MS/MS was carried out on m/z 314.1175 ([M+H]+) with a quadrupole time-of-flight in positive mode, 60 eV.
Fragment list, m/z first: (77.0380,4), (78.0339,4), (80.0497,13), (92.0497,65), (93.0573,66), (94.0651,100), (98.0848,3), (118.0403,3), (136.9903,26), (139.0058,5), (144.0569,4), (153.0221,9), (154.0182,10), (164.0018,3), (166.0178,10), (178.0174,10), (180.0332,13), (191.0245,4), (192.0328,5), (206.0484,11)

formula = C16H16ClN5
smiles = N#Cc1cnc(N2CCN(Cc3cccnc3)CC2)c(Cl)c1
